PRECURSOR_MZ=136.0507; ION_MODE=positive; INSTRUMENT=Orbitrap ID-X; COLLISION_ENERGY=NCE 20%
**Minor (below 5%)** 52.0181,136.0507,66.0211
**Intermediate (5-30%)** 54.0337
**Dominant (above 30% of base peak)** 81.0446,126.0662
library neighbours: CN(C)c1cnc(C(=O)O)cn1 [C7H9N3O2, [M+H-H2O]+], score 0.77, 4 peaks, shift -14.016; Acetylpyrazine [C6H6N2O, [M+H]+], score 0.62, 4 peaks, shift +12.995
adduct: [M+H-H2O]+
formula: C6H7N3O2
smiles: CNc1cnc(C(=O)O)cn1
name: 5-(methylamino)pyrazine-2-carboxylic acid
